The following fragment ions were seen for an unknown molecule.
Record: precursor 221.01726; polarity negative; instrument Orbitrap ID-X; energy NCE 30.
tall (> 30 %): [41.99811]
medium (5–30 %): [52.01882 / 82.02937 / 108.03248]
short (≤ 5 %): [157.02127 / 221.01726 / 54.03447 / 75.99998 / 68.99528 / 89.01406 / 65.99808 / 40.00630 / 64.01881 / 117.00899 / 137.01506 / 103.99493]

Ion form [M-H]-; neutral M computed as 221.01726 + 1.0073 = 222.0245.
5 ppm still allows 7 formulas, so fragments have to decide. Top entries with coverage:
C5H10N4O2S2 +0.1 ppm, 94%
C10H4F2N2O2 +2.0 ppm, 88%
C7H5F3N2O3 -3.1 ppm, 99%
C5H10N4O2S2 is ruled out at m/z 68.99528, a fragment that C7H5F3N2O3 explains as CF3-.
Fragment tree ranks C7H5F3N2O3 first (-3.1 ppm, RDBE 5).
Top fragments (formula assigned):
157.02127 C6H3F2N2O-, loss of CHFO2
108.03248 C5H4N2O-, loss of C2F3O2
Suggested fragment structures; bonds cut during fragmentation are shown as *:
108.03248 *c1noc(C2CC2*)n1
Candidate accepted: O=C(O)C1CC1c1nc(C(F)(F)F)no1, C7H5F3N2O3.
Be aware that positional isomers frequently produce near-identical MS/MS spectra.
